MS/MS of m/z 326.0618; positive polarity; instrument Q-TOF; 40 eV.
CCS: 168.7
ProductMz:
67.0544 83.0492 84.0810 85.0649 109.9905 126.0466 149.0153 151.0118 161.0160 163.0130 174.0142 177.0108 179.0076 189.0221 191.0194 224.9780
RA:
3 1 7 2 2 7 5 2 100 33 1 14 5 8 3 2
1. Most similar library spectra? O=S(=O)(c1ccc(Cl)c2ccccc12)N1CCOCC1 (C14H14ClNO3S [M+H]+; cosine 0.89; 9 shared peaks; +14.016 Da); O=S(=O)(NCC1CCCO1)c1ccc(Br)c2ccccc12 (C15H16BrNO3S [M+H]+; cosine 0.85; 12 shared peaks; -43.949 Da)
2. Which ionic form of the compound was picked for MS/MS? [M+H]+
3. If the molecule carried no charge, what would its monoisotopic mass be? 325.0539
4. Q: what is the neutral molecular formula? C15H16ClNO3S
5. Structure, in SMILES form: O=S(=O)(NCC1CCCO1)c1ccc(Cl)c2ccccc12
